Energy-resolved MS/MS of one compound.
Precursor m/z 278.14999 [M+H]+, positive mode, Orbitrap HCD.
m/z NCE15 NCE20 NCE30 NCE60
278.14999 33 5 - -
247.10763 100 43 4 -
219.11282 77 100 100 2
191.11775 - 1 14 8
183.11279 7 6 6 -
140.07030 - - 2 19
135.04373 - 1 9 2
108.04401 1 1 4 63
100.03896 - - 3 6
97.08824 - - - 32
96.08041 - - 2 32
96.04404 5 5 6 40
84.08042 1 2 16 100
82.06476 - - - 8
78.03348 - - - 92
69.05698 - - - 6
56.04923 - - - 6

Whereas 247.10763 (C13H15N2O3+) is the most intense fragment under gentle conditions, 84.08042 (C5H10N+) prevails under harsh ones.
Question: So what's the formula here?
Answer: C14H19N3O3
Question: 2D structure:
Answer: CNC(=O)C1CCCCN1C(=O)COc1cccnc1
